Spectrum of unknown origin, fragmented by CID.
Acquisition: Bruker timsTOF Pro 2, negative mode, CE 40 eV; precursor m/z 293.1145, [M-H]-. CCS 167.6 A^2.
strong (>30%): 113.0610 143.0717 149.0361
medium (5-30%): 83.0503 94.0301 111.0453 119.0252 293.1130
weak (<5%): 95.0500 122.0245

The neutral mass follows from [M-H]- as 293.1145 + 1.0073 = 294.1218 Da.
Formula: C14H18N2O5, +0.7 ppm, RDBE 7 (one of 31 candidates at 10 ppm).
Major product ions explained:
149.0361 C7H5N2O2-, loss of C7H12O3
143.0717 C7H11O3-, loss of C7H6N2O2
122.0245 C6H4NO2-, loss of C8H13NO3
119.0252 C6H3N2O-, loss of C8H14O4
113.0610 C6H9O2-, loss of C8H8N2O3
111.0453 C6H7O2-, loss of C8H10N2O3
94.0301 C5H4NO-, loss of C9H13NO4
83.0503 C5H7O-, loss of C9H10N2O4
Each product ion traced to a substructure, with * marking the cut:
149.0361 *CNC(=O)c1cccnc1O
143.0717 *C1(C(=O)OC)CCOCC1
122.0245 *C(=O)c1cccnc1O
119.0252 *NC(=O)c1cccnc1*
Note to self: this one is O1CCC(CNC(=O)c2cccnc2O)(C(=O)OC)CC1, C14H18N2O5.
